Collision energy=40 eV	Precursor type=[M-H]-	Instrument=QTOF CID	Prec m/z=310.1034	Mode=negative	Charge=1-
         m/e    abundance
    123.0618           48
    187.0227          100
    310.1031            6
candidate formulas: C14H18FN3O2S (+1.0 ppm), C22H14FN (-1.1 ppm), C17H17N3OS (+4.6 ppm); 39 CHNOPSFCl formulas within 10 ppm
formula: C14H18FN3O2S
precursor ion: C14H17FN3O2S-
fragments: 123.0618 C8H8F-
rdbe: 7
smiles: CCc1nn(C)cc1NS(=O)(=O)c1cc(C)c(F)c(C)c1
